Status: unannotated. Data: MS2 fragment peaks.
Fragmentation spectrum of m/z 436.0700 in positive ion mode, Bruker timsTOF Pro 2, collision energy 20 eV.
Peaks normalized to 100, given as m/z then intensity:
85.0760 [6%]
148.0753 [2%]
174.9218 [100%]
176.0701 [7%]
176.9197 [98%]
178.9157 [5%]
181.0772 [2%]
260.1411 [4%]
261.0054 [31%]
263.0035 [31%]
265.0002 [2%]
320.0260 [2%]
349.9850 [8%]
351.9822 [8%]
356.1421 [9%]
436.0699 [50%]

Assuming [M+H]+, what neutral mass results? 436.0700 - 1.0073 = 435.0627 Da.
The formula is C19H22BrN3O2S (+2.6 ppm, RDBE 10).
Taking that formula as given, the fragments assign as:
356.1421 C19H22N3O2S+, loss of hydrogen bromide (BrH)
261.0054 C9H14BrN2S+, loss of C10H9NO2
176.0701 C10H10NO2+, loss of C9H13BrN2S
174.9218 C5H4BrS+, loss of C14H19N3O2
85.0760 C4H9N2+, loss of C15H14BrNO2S
Solution: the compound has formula C19H22BrN3O2S and SMILES O=C(Cc1ccccc1)NCC(=O)N1CCN(Cc2ccc(Br)s2)CC1.
